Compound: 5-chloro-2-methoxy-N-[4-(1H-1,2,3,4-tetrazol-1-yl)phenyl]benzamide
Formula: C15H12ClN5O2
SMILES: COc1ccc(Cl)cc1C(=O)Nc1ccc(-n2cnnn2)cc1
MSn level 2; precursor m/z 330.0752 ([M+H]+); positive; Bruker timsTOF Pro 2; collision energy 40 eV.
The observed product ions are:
Intense (over 30%): m/z 169.0059
Moderate (5 to 30%): m/z 77.0412 [C6H5+]; 97.9929 [C5H3Cl+]; 111.0000 [C6H4Cl+]; 125.9880; 153.9843 [C7H3ClO2+]; 169.0120; 188.0577
